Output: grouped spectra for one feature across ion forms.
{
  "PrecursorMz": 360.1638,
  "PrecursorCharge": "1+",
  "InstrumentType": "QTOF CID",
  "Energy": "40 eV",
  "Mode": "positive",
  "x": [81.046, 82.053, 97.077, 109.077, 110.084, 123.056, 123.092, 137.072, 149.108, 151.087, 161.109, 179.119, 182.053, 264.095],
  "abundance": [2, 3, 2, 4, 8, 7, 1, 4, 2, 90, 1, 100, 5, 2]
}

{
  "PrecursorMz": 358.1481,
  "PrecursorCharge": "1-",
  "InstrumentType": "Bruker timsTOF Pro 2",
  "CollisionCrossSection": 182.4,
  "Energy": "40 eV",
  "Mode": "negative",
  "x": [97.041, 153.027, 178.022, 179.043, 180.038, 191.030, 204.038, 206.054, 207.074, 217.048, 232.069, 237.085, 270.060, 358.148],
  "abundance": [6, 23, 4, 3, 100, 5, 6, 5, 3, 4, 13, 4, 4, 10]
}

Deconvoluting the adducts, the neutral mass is 359.1565 from 360.1638 as [M+H]+, 359.1554 from 358.1481 as [M-H]-.
Question: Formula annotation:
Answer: C18H19F2N5O
Question: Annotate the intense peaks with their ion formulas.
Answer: from the [M+H]+ precursor, 182.053 C8H6F2N3+, 179.119 C10H15N2O+, 151.087 C8H11N2O+, 137.072 C7H9N2O+, 123.056 C6H7N2O+
Question: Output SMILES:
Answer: CCn1ccnc1C1OCCCC1Nc1ncnc2cc(F)c(F)cc12
